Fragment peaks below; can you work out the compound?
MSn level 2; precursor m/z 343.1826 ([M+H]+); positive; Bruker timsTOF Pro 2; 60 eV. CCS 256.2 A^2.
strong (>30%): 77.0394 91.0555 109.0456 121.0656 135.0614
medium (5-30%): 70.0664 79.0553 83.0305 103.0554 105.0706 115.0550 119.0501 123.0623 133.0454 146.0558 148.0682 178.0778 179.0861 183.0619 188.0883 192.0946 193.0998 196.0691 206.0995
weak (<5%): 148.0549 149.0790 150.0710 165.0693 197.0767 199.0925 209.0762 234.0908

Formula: C20H23FN2O2
Smiles: O=C(NCc1cccc(CO)c1)N1CCCC1Cc1ccc(F)cc1
